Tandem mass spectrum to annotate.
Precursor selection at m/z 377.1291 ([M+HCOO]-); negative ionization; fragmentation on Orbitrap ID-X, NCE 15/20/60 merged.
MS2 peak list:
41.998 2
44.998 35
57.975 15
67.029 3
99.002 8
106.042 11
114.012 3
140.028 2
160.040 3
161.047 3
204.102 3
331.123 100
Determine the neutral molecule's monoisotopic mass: 332.1307
Which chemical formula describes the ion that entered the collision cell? C17H21N4O4S-
Annotate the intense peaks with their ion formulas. 331.123 C16H19N4O2S-; 99.002 C3H3N2S-; 67.029 C3H3N2-
Deduce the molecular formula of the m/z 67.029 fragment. C3H3N2-
Name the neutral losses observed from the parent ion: CH2O2 (formic acid from the adduct) to 331.123
Indicative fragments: 41.998 = cyanate
Formula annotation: C16H20N4O2S
Unsaturation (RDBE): 9
Contained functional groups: amide, aniline nitrogen, benzene ring
Give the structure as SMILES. Cc1nnc(N2CC(NC(=O)c3ccc(OC(C)C)cc3)C2)s1
